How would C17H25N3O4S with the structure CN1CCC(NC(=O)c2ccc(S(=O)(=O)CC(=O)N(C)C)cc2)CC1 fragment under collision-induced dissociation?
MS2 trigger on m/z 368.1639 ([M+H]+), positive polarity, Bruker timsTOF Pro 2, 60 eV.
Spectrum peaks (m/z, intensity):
mz_array = [70.066, 96.081, 98.097, 104.026, 121.029, 131.073, 187.100, 218.142];
intensity_array = [706, 152, 999, 364, 113, 171, 308, 98];
